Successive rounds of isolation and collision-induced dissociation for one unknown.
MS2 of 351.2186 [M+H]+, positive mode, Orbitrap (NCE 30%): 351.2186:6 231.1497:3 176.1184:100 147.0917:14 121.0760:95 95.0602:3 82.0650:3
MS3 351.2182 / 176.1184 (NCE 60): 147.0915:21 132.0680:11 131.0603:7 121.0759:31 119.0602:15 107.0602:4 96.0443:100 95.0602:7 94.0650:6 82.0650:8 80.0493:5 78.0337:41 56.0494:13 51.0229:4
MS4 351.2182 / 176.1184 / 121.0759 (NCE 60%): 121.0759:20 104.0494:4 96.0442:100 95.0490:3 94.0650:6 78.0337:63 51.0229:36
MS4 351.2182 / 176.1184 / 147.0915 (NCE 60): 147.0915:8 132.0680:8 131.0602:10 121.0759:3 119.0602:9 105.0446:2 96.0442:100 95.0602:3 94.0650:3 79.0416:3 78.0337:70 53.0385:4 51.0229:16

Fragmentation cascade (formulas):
C21H27N4O+, minus C11H13NO gives C10H14N3+, minus C3H5N gives C7H9N2+
C21H27N4O+, minus C11H13NO gives C10H14N3+, minus CH3N gives C9H11N2+
Formula	C21H26N4O
Smiles	C1(Cc2ccccc2)CN(C(=O)CN2CCN(c3ccccn3)CC2)C1
